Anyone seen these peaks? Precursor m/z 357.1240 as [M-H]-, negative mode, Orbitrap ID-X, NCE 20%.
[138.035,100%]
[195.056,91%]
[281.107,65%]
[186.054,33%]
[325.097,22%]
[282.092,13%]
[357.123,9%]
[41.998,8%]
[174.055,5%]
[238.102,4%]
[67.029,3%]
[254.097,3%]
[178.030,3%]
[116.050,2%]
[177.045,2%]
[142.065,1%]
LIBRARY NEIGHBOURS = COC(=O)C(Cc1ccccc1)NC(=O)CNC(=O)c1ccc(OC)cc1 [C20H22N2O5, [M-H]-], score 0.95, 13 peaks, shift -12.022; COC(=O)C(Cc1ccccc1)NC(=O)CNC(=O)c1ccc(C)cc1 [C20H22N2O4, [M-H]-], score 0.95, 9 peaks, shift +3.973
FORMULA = C19H19FN2O4
DIAGNOSTIC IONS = 41.998 = cyanate
RDBE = 11
GROUPS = ester, amide, methoxy, benzene ring, aryl fluoride
SMILES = COC(=O)C(Cc1ccccc1)NC(=O)CNC(=O)c1ccc(F)cc1
